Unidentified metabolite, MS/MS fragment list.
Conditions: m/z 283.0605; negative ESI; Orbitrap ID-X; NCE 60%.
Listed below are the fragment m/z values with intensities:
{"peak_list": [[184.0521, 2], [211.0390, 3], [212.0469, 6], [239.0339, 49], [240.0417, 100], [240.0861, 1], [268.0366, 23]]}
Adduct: [M-H]-
Fragments: 268.0366 C15H8O5-; 240.0417 C14H8O4-; 239.0339 C14H7O4-; 212.0469 C13H8O3-
Neutral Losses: CH3 (a methyl radical) to 268.0366
Formula: C16H12O5
Smiles: COc1c(O)c(C)cc2c1C(=O)c1c(O)cccc1C2=O
Name: Obtusifolin
